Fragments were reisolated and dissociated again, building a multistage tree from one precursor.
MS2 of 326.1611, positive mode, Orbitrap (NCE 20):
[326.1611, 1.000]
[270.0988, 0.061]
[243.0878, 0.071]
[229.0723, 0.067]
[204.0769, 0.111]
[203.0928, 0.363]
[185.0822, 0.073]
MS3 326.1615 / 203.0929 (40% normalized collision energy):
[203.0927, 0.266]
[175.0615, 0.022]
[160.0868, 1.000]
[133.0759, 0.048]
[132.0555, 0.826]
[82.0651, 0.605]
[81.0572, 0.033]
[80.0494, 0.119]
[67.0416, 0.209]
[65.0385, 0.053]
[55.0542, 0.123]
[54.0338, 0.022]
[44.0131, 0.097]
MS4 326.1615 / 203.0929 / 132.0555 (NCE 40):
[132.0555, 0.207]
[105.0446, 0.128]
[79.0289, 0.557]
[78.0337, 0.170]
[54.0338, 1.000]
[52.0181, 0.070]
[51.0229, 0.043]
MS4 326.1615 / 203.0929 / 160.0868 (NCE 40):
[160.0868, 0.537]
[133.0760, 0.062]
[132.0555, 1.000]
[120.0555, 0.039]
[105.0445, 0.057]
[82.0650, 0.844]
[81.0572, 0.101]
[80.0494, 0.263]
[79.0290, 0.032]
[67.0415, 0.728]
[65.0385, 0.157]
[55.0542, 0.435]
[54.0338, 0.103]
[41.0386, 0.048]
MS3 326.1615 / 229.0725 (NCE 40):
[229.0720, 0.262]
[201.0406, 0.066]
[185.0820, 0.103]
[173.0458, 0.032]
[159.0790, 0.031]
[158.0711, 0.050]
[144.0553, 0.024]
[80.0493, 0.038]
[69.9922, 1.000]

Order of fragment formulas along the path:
C17H20N5O2+, minus C7H9NO gives C10H11N4O+, minus C3H5NO gives C7H6N3+
C17H20N5O2+, minus C7H9NO gives C10H11N4O+, minus CHNO gives C9H10N3+
Which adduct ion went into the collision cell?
[M+H]+
Top-ranked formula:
C17H19N5O2
Annotation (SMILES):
CC(C)(C)c1cc(NC(=O)c2ccc3nc(C4CC4)cn3n2)on1
